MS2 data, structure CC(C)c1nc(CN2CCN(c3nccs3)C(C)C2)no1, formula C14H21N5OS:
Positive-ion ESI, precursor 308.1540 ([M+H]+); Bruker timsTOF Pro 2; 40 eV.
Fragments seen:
m/e: 196.091 181.067 167.064 153.048 141.049 139.033 127.033 113.017 101.016 100.022 96.081 94.065
rel_int: 33 17 19 13 76 24 100 8 14 10 85 21
assignment: [C9H14N3S+] - [C8H11N2S+] [C7H9N2S+] [C6H9N2S+] [C6H7N2S+] [C5H7N2S+] [C4H5N2S+] [C3H5N2S+] - [C6H10N+] [C6H8N+]
CCS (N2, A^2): 175.9
